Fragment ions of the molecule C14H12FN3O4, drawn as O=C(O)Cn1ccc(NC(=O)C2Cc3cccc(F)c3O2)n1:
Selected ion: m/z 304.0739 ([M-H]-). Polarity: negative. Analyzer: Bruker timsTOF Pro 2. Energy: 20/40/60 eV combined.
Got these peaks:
S (>30%)	137.041 180.046
M (5-30%)	135.025 136.052 162.035 218.062 260.083 304.073
CCS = 200.3
